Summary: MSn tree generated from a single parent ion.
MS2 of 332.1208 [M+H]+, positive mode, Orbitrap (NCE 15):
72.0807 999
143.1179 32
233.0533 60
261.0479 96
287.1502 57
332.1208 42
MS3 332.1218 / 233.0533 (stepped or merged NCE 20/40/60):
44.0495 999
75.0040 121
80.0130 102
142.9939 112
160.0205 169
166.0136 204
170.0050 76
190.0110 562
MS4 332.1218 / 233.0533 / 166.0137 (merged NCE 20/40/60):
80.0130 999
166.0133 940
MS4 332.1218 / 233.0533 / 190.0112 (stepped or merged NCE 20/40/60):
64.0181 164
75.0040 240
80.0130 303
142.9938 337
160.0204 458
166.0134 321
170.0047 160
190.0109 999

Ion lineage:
C14H17F3N3O3+, minus C5H9NO gives C9H8F3N2O2+, minus C2H5N gives C7H3F3NO2+
- Formula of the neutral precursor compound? C14H16F3N3O3
- Inferred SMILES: CC(NC(=O)c1c[nH]c(=O)c(C(F)(F)F)c1)C(=O)N1CCCC1
